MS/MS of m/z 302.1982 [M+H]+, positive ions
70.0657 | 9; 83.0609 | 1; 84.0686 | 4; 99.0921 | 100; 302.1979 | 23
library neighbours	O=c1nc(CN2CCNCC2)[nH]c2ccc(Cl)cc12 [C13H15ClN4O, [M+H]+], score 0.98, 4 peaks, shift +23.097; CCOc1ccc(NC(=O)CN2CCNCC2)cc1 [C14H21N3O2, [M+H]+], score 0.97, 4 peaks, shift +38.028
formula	C16H23N5O
precursor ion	C16H24N5O+
smiles	CN1CCNCC1C(=O)N1CCc2nc(C3CC3)ncc2C1
instrument	Bruker timsTOF Pro 2
collision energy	stepped 20/40/60 eV
ccs	180.5
